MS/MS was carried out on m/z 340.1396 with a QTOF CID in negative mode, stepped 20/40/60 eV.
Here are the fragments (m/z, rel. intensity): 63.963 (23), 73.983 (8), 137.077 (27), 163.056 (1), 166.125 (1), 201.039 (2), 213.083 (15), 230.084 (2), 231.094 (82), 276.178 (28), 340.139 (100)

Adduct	[M-H]-
Candidate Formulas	C12H28ClN5S2 (-1.7 ppm), C17H24FNO3S (+2.3 ppm), C14H20FN5O4 (-9.0 ppm); 43 CHNOPSFCl formulas within 10 ppm
Formula	C17H24FNO3S
Fragments	231.094 C10H17NO3S-, 213.083 C10H15NO2S-, 73.983 C2H2OS-, 63.963 O2S-
Groups	amide, sulfone, benzene ring, aryl fluoride
Smiles	CC(C(=O)NCC1CCCCC1)S(=O)(=O)Cc1ccc(F)cc1
